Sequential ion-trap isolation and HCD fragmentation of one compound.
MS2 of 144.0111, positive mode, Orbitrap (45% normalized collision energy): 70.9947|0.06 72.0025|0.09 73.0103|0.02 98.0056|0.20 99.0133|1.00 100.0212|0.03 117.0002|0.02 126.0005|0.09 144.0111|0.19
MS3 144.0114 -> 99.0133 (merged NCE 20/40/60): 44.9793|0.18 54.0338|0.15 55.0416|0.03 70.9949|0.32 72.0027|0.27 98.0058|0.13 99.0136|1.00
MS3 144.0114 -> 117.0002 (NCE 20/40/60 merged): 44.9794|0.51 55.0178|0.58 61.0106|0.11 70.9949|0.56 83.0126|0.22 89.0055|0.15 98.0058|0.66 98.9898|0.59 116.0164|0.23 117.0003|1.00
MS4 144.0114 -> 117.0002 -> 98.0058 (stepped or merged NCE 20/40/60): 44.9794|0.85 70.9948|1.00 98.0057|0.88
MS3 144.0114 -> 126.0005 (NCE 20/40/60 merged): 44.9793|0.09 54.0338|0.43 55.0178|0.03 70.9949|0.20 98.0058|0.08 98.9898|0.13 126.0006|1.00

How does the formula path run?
C5H6NO2S+ -(CHO2)-> C4H5NS+
C5H6NO2S+ -(CHN)-> C4H5O2S+
C5H6NO2S+ -(H2O)-> C5H4NOS+
- Precursor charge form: [M+H]+
- Formula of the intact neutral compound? C5H5NO2S
- Inferred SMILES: O=C(O)Cc1cncs1
- What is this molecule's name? 2-(Thiazol-5-yl)acetic acid
